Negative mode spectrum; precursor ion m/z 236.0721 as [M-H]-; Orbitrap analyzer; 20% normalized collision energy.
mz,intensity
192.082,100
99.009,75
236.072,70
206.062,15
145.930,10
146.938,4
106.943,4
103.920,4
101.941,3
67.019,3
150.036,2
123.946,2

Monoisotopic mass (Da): 237.0801. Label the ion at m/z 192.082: C11H11FNO-. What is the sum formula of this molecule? C12H12FNO3. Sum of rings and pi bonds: 7. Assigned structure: Cc1cc(N2CC(C(=O)O)CC2=O)ccc1F.
